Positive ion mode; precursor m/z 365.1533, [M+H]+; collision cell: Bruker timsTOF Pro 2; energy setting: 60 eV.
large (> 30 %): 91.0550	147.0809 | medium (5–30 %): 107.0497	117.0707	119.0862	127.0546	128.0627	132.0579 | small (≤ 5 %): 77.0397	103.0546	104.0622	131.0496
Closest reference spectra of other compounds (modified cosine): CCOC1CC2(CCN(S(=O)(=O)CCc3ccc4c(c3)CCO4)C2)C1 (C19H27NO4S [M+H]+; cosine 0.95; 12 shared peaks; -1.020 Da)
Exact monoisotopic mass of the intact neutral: 364.1457
Formula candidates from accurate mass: C11H24N8O2S2 (-0.9 ppm), C18H24N2O4S (+0.9 ppm), C21H26ClFS (+8.9 ppm); 90 CHNOPSFCl formulas within 10 ppm
Chemical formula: C18H24N2O4S
Which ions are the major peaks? 147.0809 C10H11O+, 119.0862 C9H11+, 91.0550 C7H7+
Can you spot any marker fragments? 107.0497 = hydroxybenzyl, 91.0550 = benzyl/tropylium, 77.0397 = phenyl
Predicted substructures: amide, sulfonamide, benzene ring, pyrrolidine
Any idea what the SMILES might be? NC(=O)C1C2CCCC2CN1S(=O)(=O)CCc1ccc2c(c1)CCO2
